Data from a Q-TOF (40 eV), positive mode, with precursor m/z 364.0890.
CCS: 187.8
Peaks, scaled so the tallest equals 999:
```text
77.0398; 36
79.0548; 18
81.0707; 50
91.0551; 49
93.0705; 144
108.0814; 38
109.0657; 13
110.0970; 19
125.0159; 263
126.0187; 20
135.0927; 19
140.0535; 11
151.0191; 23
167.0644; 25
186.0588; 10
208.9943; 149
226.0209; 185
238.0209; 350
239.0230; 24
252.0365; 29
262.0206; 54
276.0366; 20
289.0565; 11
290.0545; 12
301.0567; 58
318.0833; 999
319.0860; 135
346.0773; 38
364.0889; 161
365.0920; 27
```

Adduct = [M+H]+
Formula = C17H18ClN3O2S
Smiles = O=C(O)C12CCCC1CN(c1nnc(Cc3ccc(Cl)cc3)s1)C2
